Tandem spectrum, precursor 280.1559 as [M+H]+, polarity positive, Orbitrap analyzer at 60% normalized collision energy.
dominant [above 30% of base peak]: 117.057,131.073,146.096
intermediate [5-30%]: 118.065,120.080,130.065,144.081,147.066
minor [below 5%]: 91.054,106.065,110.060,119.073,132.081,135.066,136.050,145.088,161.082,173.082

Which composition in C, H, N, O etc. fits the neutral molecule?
C16H17N5
Inferred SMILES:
c1ccc(C2CCN(c3ncnc4[nH]ccc34)CC2)nc1
